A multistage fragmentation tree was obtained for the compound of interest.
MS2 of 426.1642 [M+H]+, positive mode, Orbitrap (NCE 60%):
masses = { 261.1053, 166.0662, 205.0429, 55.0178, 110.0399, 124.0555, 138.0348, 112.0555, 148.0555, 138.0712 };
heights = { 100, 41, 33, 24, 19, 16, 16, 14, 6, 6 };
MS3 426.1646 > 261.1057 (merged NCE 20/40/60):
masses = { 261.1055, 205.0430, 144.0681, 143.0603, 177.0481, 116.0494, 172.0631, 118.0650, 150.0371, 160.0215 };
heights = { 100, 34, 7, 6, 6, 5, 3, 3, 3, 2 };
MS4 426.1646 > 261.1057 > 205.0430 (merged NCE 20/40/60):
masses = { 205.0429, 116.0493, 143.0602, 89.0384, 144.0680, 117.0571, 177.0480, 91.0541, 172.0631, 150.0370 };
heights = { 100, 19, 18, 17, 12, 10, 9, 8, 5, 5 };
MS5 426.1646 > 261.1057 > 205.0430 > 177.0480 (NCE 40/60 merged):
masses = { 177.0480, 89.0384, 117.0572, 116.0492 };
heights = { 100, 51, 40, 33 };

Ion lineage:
C23H25FN3O2S+ -(C9H8FNO)-> C14H17N2OS+ -(C4H8)-> C10H9N2OS+ -(CO)-> C9H9N2S+
{"formula": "C23H24FN3O2S", "smiles": "C(=O)(CCSc1nc2c(c(CC)c1C#N)C(=O)CC(C)(C)C2)Nc1ccc(F)cc1"}
